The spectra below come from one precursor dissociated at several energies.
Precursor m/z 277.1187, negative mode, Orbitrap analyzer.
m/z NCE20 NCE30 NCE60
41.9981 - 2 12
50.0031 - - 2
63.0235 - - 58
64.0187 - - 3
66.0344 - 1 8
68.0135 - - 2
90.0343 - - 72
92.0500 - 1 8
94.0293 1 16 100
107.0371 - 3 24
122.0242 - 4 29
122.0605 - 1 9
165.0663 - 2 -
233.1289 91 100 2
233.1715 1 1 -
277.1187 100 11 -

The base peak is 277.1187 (C14H17N2O4-) when the collision energy is low and 94.0293 (C5H4NO-) when it is high.
adduct: [M-H]-
fragments: 233.1289 C13H17N2O2-; 122.0242 C6H4NO2-; 107.0371 C6H5NO-; 94.0293 C5H4NO-; 90.0343 C6H4N-; 63.0235 C5H3-; 41.9981 CNO-
formula: C14H18N2O4
smiles: COCc1cncc(C(=O)N2CCCC(C(=O)O)C2)c1
